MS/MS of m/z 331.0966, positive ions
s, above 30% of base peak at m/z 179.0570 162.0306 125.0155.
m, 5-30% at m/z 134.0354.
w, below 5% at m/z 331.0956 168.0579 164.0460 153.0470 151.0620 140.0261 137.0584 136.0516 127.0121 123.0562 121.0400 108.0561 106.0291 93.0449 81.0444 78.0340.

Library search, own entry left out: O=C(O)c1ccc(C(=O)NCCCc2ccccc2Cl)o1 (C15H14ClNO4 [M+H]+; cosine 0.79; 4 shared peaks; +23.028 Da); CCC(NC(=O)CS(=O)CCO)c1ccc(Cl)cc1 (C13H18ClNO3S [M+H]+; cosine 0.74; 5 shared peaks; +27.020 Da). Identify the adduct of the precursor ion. [M+H]+. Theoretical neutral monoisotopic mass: 330.0884. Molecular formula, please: C16H15ClN4O2. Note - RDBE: 11. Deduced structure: CCC(NC(=O)c1ccc2n[nH]c(=O)n2c1)c1cccc(Cl)c1. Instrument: Bruker timsTOF Pro 2. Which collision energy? 40 eV. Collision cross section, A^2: 186.1.
